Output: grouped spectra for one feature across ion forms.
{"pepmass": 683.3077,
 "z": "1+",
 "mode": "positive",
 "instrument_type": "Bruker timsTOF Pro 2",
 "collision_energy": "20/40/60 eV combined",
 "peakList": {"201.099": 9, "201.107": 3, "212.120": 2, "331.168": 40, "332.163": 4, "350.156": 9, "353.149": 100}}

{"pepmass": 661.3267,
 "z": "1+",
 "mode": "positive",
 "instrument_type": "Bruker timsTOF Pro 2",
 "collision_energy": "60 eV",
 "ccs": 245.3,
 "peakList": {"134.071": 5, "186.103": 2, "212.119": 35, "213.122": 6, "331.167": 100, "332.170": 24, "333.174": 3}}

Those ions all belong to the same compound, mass 330.1592 from 683.3077 as [2M+Na]+; 330.1597 from 661.3267 as [2M+H]+.
{"formula": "C19H18N6", "fragments": "from the [2M+H]+ precursor, 331.167 C19H19N6+; 212.119 C13H14N3+; 134.071 C7H8N3+", "smiles": "c1ccc(Cc2nnc3n2CC(Nc2ncccc2C#N)CC3)cc1"}
